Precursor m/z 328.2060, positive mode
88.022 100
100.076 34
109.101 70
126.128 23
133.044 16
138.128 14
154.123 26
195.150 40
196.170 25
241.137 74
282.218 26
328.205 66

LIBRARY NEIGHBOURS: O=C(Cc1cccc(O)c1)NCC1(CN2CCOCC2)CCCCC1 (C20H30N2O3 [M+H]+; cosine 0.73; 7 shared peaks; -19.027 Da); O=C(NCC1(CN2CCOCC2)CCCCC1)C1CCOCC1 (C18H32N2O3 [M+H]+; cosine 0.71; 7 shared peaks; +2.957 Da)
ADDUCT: [M+H]+
CANDIDATE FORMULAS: C13H30FN3O3S (-1.4 ppm), C16H29N3O2S (+2.1 ppm), C16H26FN3O3 (+8.9 ppm), C13H31Cl2N5 (+9.4 ppm); 23 CHNOPSFCl formulas within 10 ppm
FORMULA: C16H29N3O2S
FRAGMENTS: 282.218 C15H28N3O2+; 241.137 C12H21N2OS+; 196.170 C12H22NO+; 195.150 C11H19N2O+; 154.123 C9H16NO+; 109.101 C8H13+; 100.076 C5H10NO+; 88.022 C3H6NS+
NEUTRAL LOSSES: C4H9NO (morpholine) to 241.137
GROUPS: amide; secondary amine; tertiary amine; thioether; morpholine
SMILES: O=C(NCC1(CN2CCOCC2)CCCCC1)C1CSCN1
INSTRUMENT: Bruker timsTOF Pro 2
COLLISION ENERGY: 40 eV
CCS: 172.3
